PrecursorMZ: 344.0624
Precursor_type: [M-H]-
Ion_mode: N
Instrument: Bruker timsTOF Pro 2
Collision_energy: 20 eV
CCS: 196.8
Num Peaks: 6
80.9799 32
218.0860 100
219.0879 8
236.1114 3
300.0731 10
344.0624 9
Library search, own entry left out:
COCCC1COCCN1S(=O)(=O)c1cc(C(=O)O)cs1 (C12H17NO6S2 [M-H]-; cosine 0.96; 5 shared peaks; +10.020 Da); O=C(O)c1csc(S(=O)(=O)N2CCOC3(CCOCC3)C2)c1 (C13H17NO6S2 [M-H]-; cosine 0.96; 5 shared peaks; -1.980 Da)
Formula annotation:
C14H19NO5S2
Fragment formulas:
300.0731 C13H18NO3S2-; 218.0860 C9H16NO3S-; 80.9799 C4HS-
Which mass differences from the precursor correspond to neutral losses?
CO2 (carbon dioxide) to 300.0731
Translate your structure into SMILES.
O=C(O)c1csc(S(=O)(=O)NC(C2CC2)C2CCCCO2)c1
